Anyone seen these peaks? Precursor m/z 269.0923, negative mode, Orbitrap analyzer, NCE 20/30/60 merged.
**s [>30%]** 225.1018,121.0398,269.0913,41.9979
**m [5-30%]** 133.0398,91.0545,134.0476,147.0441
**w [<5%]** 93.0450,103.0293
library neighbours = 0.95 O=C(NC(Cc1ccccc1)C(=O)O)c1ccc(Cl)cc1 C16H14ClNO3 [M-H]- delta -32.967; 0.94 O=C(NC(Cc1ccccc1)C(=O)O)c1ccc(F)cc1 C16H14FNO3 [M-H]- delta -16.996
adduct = [M-H]-
formula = C15H14N2O3
fragments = 225.1018 C14H13N2O-, 121.0398 C6H5N2O-, 41.9979 CNO-
smiles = O=C(NC(Cc1ccccc1)C(=O)O)c1cccnc1
